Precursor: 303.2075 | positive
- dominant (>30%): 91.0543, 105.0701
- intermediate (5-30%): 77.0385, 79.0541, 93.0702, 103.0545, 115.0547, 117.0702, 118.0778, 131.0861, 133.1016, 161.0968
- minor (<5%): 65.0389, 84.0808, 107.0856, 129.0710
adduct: [M+H]+
candidate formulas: C18H26N2O2 (+2.6 ppm), C16H31O3P (-2.8 ppm), C17H31ClO2 (-3.4 ppm), C8H24F2N8O2 (+4.0 ppm), C13H26F4N2O (+6.9 ppm); 11 CHNOPSFCl formulas within 10 ppm
formula: C18H26N2O2
precursor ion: C18H27N2O2+
fragments: 161.0968 C11H13O+, 133.1016 C10H13+, 77.0385 C6H5+
rdbe: 7
smiles: CNC(=O)C1(C)CCN(C(=O)c2cccc(C(C)(C)C)c2)C1
instrument: Bruker timsTOF Pro 2
collision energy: 60 eV
ccs: 178.4
